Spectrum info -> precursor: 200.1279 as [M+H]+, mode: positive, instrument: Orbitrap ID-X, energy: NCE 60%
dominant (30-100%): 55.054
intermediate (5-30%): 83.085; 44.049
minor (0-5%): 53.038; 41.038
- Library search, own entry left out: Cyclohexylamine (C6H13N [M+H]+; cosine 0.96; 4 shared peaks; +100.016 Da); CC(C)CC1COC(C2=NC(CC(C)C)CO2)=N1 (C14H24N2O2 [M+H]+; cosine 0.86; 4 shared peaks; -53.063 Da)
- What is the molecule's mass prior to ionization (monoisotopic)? 199.1208
- What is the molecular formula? C10H17NO3
- Which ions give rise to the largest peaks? 83.085 C6H11+, 55.054 C4H7+, 44.049 C2H6N+, 41.038 C3H5+
- Any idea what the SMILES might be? CC(NC(=O)C1CCCCC1)C(=O)O
- Common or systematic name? (2S)-2-(cyclohexylformamido)propanoic acid
